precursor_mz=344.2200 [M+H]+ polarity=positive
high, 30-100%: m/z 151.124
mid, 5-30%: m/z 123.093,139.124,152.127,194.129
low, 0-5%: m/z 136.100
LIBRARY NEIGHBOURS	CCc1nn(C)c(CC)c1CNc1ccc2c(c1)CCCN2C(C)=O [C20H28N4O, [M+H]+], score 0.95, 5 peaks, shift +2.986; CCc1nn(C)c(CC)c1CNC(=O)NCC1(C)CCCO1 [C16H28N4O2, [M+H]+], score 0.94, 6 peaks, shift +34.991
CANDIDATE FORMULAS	C14H26FN7O2 (-1.4 ppm), C17H25N7O (+1.9 ppm), C17H33N3S2 (+3.3 ppm), C14H31F2N3O2S (+6.5 ppm), C17H30FN3OS (+9.8 ppm); 24 CHNOPSFCl formulas within 10 ppm
FORMULA	C17H25N7O
SMILES	CCc1nn(C)c(CC)c1CNC(=O)Nc1nn(C(C)C)cc1C#N
INSTRUMENT	Bruker timsTOF Pro 2
COLLISION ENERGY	40 eV
CCS	185.3
